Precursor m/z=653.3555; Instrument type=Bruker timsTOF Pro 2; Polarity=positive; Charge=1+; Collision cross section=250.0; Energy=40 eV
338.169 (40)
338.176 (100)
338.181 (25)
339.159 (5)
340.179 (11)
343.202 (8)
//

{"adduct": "[2M+Na]+", "formula": "C19H25NO3", "precursor_ion": "C38H50N2NaO6+"}
